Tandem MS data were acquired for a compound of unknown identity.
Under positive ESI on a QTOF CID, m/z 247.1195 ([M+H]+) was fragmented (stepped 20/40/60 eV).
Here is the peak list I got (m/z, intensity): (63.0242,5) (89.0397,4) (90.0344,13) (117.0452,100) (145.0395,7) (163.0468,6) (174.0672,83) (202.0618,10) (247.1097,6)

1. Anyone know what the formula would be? C12H14N4O2
2. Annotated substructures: amide; nitrile; pyridine
3. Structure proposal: CCNC(=O)CNC(=O)c1ccc(C#N)c(C)n1
4. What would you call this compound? 2-[(5-cyano-6-methylpyridin-2-yl)formamido]-N-ethylacetamide
